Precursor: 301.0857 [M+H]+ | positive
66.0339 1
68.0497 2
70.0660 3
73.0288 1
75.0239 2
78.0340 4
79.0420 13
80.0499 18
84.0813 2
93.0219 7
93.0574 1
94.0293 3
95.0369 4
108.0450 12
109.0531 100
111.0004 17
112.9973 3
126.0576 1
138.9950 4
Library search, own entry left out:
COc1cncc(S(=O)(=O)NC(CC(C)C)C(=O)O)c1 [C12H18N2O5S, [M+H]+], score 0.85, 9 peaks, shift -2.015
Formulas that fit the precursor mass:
C12H16N2O5S (+1.4 ppm), C14H13N4O2P (+2.7 ppm), C9H20N2O5S2 (-9.8 ppm); 59 CHNOPSFCl formulas within 10 ppm
Elemental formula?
C12H16N2O5S
Structure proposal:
COc1cncc(S(=O)(=O)N(CCC(=O)O)C2CC2)c1
Instrument:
Bruker timsTOF Pro 2
CE:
60 eV
CCS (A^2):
162.0
